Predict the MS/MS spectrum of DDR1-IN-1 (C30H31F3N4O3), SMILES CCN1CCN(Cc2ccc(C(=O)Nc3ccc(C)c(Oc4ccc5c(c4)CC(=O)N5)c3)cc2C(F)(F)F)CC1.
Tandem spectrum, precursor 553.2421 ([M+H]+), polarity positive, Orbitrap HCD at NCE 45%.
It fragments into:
57.0571   9
58.0650   59
72.0805   100
99.0914   33
112.0993   9
113.1071   25
114.1150   13
236.0710   9
